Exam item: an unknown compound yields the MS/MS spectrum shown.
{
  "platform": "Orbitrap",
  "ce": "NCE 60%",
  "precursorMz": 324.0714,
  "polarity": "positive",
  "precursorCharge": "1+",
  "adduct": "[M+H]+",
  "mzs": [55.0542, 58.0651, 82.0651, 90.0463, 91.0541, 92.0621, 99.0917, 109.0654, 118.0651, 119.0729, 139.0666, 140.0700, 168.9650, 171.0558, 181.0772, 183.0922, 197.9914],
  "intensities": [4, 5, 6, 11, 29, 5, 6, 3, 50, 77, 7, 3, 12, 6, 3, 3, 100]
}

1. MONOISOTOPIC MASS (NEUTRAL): 323.0633
2. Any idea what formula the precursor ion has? C14H19BrN3O+
3. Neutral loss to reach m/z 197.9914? C6H10N2O
4. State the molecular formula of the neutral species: C14H18BrN3O
5. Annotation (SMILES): Cc1ccc(NCc2nc(CC(C)C)no2)cc1Br
